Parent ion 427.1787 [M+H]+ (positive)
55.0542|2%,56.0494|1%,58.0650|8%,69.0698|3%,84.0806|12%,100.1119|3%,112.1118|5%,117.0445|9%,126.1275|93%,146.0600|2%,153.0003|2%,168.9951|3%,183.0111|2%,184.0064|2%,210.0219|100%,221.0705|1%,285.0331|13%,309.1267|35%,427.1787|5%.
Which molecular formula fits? C22H26N4O3S
Peak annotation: 285.0331 C14H9N2O3S+, 126.1275 C8H16N+, 117.0445 C7H5N2+, 112.1118 C7H14N+, 84.0806 C5H10N+, 58.0650 C3H8N+
Any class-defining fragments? 84.0806 = tetrahydropyridinium (piperidine type)
Structure, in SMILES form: CC1CCN(CCNS(=O)(=O)c2ccccc2-c2nc(-c3ccccc3)no2)CC1
Proper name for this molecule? N-[2-(4-METHYLPIPERIDIN-1-YL)ETHYL]-2-(3-PHENYL-1,2,4-OXADIAZOL-5-YL)BENZENE-1-SULFONAMIDE
Which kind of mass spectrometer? Orbitrap ID-X
CE: 45% (normalized)
